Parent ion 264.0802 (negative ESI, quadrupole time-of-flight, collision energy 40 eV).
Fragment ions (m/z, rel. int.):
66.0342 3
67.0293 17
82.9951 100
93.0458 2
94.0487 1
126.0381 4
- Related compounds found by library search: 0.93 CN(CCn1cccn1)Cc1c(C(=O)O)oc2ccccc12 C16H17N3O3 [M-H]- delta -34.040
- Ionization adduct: [M-H]-
- what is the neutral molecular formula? C12H15N3O2S
- Label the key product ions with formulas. 126.0381 C6H8NS-, 82.9951 C4H3S-, 67.0293 C3H3N2-, 66.0342 C4H4N-
- Unsaturation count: 7
- What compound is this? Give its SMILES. CN(CCn1cccn1)Cc1ccsc1C(=O)O
